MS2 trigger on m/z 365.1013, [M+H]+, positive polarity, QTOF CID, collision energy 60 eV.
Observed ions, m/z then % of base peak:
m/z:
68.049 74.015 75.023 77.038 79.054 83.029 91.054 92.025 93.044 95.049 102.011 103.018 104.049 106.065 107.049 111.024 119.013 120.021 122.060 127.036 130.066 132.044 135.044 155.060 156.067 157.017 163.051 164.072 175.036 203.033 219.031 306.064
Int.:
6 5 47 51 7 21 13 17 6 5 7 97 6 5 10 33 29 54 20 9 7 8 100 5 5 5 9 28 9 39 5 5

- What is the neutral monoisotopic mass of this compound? 364.0938
- Ion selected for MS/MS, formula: C16H18ClN4O4+
- Assign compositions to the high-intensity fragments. 135.044 C8H7O2+, 119.013 C7H3O2+, 107.049 C7H7O+, 103.018 C7H3O+, 91.054 C7H7+, 79.054 C6H7+, 77.038 C6H5+, 75.023 C6H3+
- Ion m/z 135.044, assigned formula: C8H7O2+
- What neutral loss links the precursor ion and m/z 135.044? C8H11ClN4O2
- What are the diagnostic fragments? 77.038 = phenyl
- So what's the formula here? C16H17ClN4O4
- Sum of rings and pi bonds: 10
- Which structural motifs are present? ester; amide; methoxy; benzene ring; aryl chloride
- SMILES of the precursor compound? CNC(=O)CN(C)c1cnn(-c2ccc(C(=O)OC)cc2)c(=O)c1Cl
- Putative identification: methyl 4-(5-chloro-4-{methyl[(methylcarbamoyl)methyl]amino}-6-oxo-1,6-dihydropyridazin-1-yl)benzoate
